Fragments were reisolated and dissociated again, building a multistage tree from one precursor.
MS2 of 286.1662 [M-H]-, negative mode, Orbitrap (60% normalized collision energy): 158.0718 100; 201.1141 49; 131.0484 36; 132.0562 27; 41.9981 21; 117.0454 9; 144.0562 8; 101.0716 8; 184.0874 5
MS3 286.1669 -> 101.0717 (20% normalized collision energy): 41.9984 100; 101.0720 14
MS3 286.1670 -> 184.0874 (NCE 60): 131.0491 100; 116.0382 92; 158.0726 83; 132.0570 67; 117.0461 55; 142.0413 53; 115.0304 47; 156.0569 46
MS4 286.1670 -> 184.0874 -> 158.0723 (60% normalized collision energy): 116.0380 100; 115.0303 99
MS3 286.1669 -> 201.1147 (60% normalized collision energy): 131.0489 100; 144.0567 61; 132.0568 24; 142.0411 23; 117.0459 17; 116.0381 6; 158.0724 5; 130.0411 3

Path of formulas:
C15H20N5O- -(C11H11N3)-> C4H9N2O-
C15H20N5O- -(C4H10N2O)-> C11H10N3- -(C2H2)-> C9H8N3-
C15H20N5O- -(C4H7NO)-> C11H13N4-
Formula: C15H21N5O
Smiles: CN(C)CC(=O)N1CCN(c2cccc3[nH]cnc23)CC1
